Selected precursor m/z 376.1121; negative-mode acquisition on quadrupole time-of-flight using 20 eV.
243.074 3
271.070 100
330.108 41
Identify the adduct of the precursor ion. [M+HCOO]-. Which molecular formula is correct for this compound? C14H16F3N3O3. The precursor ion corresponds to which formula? C15H17F3N3O5-. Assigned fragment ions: 330.108 C14H15F3N3O3-; 271.070 C12H10F3N2O2-. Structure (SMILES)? NC(=O)CC1(O)CCCN(C(=O)c2cccc(C(F)(F)F)n2)C1. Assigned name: 2-{3-hydroxy-1-[6-(trifluoromethyl)pyridine-2-carbonyl]piperidin-3-yl}acetamide.
